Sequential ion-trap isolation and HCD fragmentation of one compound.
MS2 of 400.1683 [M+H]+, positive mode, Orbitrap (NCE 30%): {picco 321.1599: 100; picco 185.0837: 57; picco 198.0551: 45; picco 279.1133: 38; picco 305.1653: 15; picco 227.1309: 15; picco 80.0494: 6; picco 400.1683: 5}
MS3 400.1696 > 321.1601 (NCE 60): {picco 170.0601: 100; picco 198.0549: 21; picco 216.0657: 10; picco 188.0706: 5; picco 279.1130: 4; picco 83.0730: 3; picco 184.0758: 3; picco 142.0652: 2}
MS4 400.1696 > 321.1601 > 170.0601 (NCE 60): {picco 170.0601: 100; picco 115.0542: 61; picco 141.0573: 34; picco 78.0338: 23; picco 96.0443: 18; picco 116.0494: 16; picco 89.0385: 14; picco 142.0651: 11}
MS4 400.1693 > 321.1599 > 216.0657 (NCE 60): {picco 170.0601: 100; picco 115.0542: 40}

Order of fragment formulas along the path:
C21H26N3O3S+ -(CH5NOS)-> C20H21N2O2+ -(C9H13NO)-> C11H8NO+
{"formula": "C21H25N3O3S", "smiles": "CN=S1(=O)CCCC2(CCCN2C(=O)c2cccc(Oc3ccccn3)c2)C1"}
